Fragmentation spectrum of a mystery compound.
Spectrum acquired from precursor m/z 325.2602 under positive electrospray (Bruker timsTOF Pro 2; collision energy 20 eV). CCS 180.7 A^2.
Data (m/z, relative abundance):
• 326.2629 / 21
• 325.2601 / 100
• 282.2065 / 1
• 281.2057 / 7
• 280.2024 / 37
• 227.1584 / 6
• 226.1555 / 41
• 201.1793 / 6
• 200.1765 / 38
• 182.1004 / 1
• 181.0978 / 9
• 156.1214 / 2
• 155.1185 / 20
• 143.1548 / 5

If [M+H]+ is correct, the neutral compound is 325.2602 - 1.0073 = 324.2529 Da.
The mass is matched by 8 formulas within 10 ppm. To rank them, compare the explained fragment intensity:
C17H32N4O2 +1.2 ppm, 78%
C10H32N10S -0.9 ppm, 67%
C10H29FN10O +6.0 ppm, 63%
C12H33ClN8 +3.9 ppm, 48%
In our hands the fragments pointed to C17H32N4O2: +1.2 ppm, RDBE 4.
Identify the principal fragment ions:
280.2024 C15H26N3O2+, loss of dimethylamine or ethylamine (C2H7N)
226.1555 C11H20N3O2+, loss of C6H13N
200.1765 C10H22N3O+, loss of C7H11NO
181.0978 C9H13N2O2+, loss of C8H20N2
155.1185 C8H15N2O+, loss of C9H18N2O
143.1548 C8H19N2+, loss of C9H14N2O2
Cleaved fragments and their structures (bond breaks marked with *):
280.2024 *CC1CCCCN1C(=O)CNC(=O)NC1CCCCC1
226.1555 *C(=O)NCC(=O)N1CCCCC1CN(C)C
200.1765 *NCC(=O)N1CCCCC1CN(C)C
181.0978 *C(=O)CNC(=O)NC1CCCCC1
This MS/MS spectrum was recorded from CN(C)CC1CCCCN1C(=O)CNC(=O)NC1CCCCC1, which has the formula C17H32N4O2.
